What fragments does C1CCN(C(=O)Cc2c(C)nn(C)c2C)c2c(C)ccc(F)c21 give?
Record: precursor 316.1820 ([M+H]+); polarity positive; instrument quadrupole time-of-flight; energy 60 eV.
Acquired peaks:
30-100% | 123.0926
5-30% | 82.0656 [C5H8N+]	138.0724 [C8H9FN+]
0-5% | 109.0456 [C7H6F+]	109.0766	135.0491 [C8H6FN+]	150.0724 [C9H9FN+]	151.0836
